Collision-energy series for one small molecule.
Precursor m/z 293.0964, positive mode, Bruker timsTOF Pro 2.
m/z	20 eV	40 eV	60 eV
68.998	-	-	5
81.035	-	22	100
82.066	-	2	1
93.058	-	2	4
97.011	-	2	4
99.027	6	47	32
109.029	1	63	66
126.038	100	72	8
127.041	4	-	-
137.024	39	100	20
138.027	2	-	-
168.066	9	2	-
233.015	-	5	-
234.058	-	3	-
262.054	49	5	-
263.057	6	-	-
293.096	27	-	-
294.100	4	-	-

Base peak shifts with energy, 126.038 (C6H8NS+) first, then 81.035 (C5H5O+) at the top of the ramp.
1. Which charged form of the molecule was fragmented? [M+H]+
2. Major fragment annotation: 262.054 C13H12NO3S+; 137.024 C7H5O3+; 126.038 C6H8NS+; 109.029 C6H5O2+; 81.035 C5H5O+
3. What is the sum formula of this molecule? C14H16N2O3S
4. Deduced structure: CCc1cnc(CN(C)C(=O)c2cc(O)cc(O)c2)s1
